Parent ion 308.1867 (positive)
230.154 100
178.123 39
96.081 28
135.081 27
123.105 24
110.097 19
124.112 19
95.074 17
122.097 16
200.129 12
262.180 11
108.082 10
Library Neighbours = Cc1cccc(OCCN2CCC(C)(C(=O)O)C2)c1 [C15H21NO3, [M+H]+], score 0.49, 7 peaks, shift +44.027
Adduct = [M+H]+
Formula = C17H25NO4
Smiles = COCC1(C(=O)O)CCCN(CCOc2cccc(C)c2)C1
Name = 3-(methoxymethyl)-1-[2-(3-methylphenoxy)ethyl]piperidine-3-carboxylic acid
Instrument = Bruker timsTOF Pro 2
Collision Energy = 40 eV
Ccs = 176.2
